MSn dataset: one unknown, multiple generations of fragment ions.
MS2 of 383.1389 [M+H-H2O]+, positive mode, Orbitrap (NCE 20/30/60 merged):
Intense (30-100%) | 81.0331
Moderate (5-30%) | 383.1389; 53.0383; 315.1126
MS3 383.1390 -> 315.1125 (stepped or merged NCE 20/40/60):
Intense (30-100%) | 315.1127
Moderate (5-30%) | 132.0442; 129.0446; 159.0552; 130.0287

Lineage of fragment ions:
C24H19N2O3+ -(C4H4O)-> C20H15N2O2+
1. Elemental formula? C24H20N2O4
2. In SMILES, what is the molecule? o1cccc1CNC(=O)c1ccccc1NC(=O)COc1ccc2ccccc2c1
3. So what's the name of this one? N-(2-furylmethyl)-2-{[(2-naphthyloxy)acetyl]amino}benzamide
